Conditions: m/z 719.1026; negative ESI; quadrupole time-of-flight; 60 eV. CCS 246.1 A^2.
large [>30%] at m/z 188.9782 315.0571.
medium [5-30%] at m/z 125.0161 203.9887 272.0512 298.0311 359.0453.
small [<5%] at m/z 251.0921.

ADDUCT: [2M-H]-
FORMULA: C14H17ClN2O5S
FRAGMENTS: 315.0571 C13H16ClN2O3S-; 203.9887 C7H7ClNO2S-; 188.9782 C7H6ClO2S-
SMILES: Cc1c(C(=O)O)cc(Cl)cc1S(=O)(=O)N1CCC(C(N)=O)CC1
